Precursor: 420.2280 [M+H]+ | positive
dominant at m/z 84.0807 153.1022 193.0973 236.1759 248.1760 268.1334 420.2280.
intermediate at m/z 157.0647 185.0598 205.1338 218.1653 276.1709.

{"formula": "C25H29N3O3", "fragments": "276.1709 C15H22N3O2+, 268.1334 C17H18NO2+, 248.1760 C14H22N3O+, 236.1759 C13H22N3O+, 185.0598 C12H9O2+, 157.0647 C11H9O+, 153.1022 C8H13N2O+, 84.0807 C5H10N+", "groups": "amide; benzene ring; piperidine", "smiles": "CC(C)(C)c1ccc(=O)n(C2CCN(C(=O)COc3ccc4ccccc4c3)CC2)n1", "instrument": "Orbitrap ID-X", "collision_energy": "NCE 30%"}
